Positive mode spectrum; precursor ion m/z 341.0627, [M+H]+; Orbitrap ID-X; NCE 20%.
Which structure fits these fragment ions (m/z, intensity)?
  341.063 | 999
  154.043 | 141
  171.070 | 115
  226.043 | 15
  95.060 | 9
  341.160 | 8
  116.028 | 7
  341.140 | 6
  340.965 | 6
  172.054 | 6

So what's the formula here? C14H14ClFN4OS
What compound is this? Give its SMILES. Cc1nnc(N2CC(NC(=O)Cc3c(F)cccc3Cl)C2)s1
